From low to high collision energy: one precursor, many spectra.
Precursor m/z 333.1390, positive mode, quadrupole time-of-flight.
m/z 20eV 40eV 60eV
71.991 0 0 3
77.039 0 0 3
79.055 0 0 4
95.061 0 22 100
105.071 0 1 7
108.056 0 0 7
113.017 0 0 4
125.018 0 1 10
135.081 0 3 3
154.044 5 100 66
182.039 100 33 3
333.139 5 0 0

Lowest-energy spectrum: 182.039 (C7H8N3OS+) on top. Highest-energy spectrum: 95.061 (C5H7N2+) on top.
Q: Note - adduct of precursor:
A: [M+H]+
Q: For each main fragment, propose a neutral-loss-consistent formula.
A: 182.039 C7H8N3OS+, 154.044 C6H8N3S+, 95.061 C5H7N2+
Q: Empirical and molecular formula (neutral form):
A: C16H20N4O2S
Q: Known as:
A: 2-[(4-amino-6-methylpyrimidin-2-yl)sulfanyl]-N-[2-(2-methoxyphenyl)ethyl]acetamide
Q: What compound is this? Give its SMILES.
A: COc1ccccc1CCNC(=O)CSc1nc(C)cc(N)n1
